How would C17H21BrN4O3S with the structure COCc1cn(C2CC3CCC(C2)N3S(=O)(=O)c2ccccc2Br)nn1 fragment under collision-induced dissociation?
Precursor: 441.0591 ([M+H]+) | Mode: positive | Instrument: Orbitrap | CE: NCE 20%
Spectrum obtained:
strong (>30%): 327.9997 [C13H15BrNO2S+] 381.0263
medium (5-30%): 93.0695 [C7H9+] 137.1069 150.1148 178.1098 [C10H14N2O+] 353.0310 441.0584 [C17H22BrN4O3S+]
